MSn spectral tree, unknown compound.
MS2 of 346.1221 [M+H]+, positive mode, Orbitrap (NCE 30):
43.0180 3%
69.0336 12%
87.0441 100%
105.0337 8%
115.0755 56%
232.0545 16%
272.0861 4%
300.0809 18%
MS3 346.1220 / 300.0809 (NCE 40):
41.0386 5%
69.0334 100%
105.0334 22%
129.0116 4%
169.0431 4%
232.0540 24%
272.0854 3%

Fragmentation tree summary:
C17H20N3O3S+, minus C2H6O gives C15H14N3O2S+
Q: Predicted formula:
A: C17H19N3O3S
Q: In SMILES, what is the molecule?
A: CCOC(=O)CCCSc1ccc(NC(=O)c2ccccc2)nn1
